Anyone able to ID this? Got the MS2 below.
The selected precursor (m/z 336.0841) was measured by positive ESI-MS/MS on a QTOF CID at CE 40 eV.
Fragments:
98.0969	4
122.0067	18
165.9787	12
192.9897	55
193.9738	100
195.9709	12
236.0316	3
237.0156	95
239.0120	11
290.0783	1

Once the [M+H]+ adduct is accounted for, M = 336.0841 - 1.0073 = 335.0768 Da.
With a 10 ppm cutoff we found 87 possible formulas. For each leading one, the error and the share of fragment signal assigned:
C8H19Cl2N5O5 +1.5 ppm, 89%
C15H17N3O2S2 +1.8 ppm, 93%
C11H13F3N5O2P +2.8 ppm, 93%
Coverage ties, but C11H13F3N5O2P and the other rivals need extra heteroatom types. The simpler C15H17N3O2S2 is right (+1.8 ppm; RDBE 9).
Identify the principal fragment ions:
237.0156 C10H9N2OS2+, loss of C5H9NO
193.9738 C8H4NOS2+, loss of C7H14N2O
192.9897 C8H5N2S2+, loss of C7H13NO2
165.9787 C7H4NS2+, loss of C8H14N2O2
98.0969 C6H12N+, loss of C9H6N2O2S2
Formula C15H17N3O2S2 - structure n1c(C(=O)N2CCNC(=O)C2C(C)C)csc1-c1cccs1.
